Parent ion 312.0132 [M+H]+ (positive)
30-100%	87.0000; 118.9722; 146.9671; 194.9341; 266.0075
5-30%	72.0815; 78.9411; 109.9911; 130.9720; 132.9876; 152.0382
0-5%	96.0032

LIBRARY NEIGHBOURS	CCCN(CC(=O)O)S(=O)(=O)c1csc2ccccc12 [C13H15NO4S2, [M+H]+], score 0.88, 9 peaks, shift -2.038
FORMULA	C10H14ClNO4S2
FRAGMENTS	266.0075 C9H13ClNO2S2+; 194.9341 C5H4ClO2S2+; 152.0382 C4H10NO3S+; 132.9876 C5H6ClS+; 130.9720 C5H4ClS+; 118.9722 C4H4ClS+; 109.9911 CH4NO3S+; 72.0815 C4H10N+
NEUTRAL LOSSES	CH2O2 (formic acid (or H2O + CO)) to 266.0075
RDBE	4
SMILES	CCCN(CC(=O)O)S(=O)(=O)c1cc(C)c(Cl)s1
INSTRUMENT	Bruker timsTOF Pro 2
COLLISION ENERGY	stepped 20/40/60 eV
